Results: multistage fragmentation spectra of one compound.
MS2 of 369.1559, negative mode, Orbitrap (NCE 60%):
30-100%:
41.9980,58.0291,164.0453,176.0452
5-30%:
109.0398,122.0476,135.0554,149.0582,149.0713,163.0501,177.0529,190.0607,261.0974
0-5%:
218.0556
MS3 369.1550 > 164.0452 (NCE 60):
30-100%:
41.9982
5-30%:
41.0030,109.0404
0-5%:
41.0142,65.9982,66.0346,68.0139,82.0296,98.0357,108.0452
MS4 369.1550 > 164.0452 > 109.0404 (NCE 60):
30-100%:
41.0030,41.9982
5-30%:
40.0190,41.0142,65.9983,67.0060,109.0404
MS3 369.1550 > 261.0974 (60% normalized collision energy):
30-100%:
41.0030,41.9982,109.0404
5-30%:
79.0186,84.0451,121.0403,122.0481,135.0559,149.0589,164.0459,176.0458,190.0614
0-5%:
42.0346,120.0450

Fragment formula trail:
C19H21N4O4- -(C7H8O)-> C12H13N4O3-
Ion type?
[M-H]-
MolecularFormula:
C19H22N4O4
Molecular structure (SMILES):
Cc1[nH]c2cc(=O)[nH]n2c(=O)c1CCC(=O)NC(CO)Cc1ccccc1
